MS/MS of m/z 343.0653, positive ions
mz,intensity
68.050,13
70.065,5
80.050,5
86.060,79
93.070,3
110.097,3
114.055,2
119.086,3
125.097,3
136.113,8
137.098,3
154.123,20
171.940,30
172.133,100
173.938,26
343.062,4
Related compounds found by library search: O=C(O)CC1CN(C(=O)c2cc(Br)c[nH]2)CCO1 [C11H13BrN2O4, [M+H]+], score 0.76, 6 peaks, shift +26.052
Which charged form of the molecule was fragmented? [M+H]+
What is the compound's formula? C14H19BrN2O3
Which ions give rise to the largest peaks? 172.133 C9H18NO2+, 171.940 C5H3BrNO+, 154.123 C9H16NO+, 136.113 C9H14N+, 86.060 C4H8NO+, 80.050 C5H6N+, 70.065 C4H8N+, 68.050 C4H6N+
Tentative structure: O=C(c1cc(Br)c[nH]1)N1CC(O)CC1C1CCCOC1
Identify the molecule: 1-(4-bromo-1H-pyrrole-2-carbonyl)-5-(oxan-3-yl)pyrrolidin-3-ol
MS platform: Bruker timsTOF Pro 2
Which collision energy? 40 eV
CCS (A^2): 168.8
